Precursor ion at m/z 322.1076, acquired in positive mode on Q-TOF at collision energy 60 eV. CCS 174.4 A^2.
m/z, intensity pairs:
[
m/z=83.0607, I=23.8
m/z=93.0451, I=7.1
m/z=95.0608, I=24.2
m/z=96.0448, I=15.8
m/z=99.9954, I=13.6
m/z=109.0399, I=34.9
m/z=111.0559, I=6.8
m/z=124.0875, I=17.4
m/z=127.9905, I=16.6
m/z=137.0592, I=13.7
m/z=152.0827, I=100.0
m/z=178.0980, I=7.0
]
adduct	[M+H]+
neutral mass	321.0993
precursor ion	C14H17ClN5O2+
formula	C14H16ClN5O2
rdbe	9
groups	amide, methoxy, piperazine, pyrimidine, aryl chloride
smiles	N1(C(=O)c2cc(Cl)c[nH]2)CCN(c2nccc(OC)n2)CC1
